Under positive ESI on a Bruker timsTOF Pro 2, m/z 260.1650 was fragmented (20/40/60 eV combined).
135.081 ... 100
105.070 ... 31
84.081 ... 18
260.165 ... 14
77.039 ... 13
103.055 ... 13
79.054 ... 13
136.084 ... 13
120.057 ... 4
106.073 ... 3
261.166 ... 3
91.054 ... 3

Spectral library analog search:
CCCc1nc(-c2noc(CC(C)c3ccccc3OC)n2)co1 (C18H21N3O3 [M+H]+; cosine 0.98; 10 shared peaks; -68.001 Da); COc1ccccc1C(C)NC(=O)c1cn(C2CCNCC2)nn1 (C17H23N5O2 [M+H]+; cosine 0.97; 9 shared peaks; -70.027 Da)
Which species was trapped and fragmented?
[M+H-H2O]+
Formulas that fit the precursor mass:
C16H23NO3 (+1.8 ppm), C10H24N5O2P (+5.5 ppm), C9H20FN7O2 (+7.3 ppm); 8 CHNOPSFCl formulas within 10 ppm
Deduce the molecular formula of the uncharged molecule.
C16H23NO3
Note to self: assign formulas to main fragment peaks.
135.081 C9H11O+; 120.057 C8H8O+; 105.070 C8H9+; 103.055 C8H7+; 84.081 C5H10N+; 79.054 C6H7+; 77.039 C6H5+
Resolved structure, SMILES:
COc1ccccc1C(C)CC(=O)NC1CC(C)(O)C1
